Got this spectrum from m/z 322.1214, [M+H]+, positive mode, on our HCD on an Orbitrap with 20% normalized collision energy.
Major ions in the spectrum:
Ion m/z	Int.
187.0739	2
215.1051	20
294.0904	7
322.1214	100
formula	C15H19N3O3S
fragments	294.0904 C13H16N3O3S+, 215.1051 C12H13N3O+
groups	aniline nitrogen; sulfonamide; benzene ring
smiles	CCCS(=O)(=O)Nc1cccc(-c2ccc(OCC)nn2)c1
